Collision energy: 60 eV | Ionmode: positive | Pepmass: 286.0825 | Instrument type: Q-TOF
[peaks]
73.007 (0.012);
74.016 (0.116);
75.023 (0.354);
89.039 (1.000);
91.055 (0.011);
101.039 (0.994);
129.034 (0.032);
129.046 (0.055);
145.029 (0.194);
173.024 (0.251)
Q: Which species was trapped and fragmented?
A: [M+H]+
Q: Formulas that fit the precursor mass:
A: C14H11N3O4 (+0.9 ppm), C10H18F2NO2PS (-4.1 ppm), C9H20ClN3OS2 (+5.6 ppm), C12H8FN7O (-7.8 ppm); 33 CHNOPSFCl formulas within 10 ppm
Q: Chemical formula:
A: C14H11N3O4
Q: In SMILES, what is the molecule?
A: c1(C(=O)Nc2nonc2CC)cc2ccccc2oc1=O
Q: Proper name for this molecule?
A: N-(4-ethyl-1,2,5-oxadiazol-3-yl)-2-oxo-2H-chromene-3-carboxamide
